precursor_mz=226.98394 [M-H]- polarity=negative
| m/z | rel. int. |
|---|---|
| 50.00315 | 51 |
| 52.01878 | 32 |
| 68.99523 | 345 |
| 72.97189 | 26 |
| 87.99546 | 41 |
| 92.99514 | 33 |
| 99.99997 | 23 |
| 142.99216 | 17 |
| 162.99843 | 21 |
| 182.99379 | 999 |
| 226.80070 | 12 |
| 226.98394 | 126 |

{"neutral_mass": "227.9913", "candidate_formulas": "C6H4ClF3N2O2 (-0.5 ppm), C7H2F2N4OS (-2.3 ppm), C6H6F2O5S (+3.6 ppm); 10 CHNOPSFCl formulas within 5 ppm", "formula": "C6H4ClF3N2O2", "fragments": "182.99379 C5H3ClF3N2-, 68.99523 CF3-", "neutral_losses": "CO2 (carbon dioxide) to 182.99379", "smiles": "Cn1nc(C(=O)O)c(Cl)c1C(F)(F)F", "name": "4-chloro-1-methyl-5-(trifluoromethyl)-1H-pyrazole-3-carboxylic acid", "instrument": "Orbitrap ID-X", "collision_energy": "stepped or merged NCE 15/20/60"}
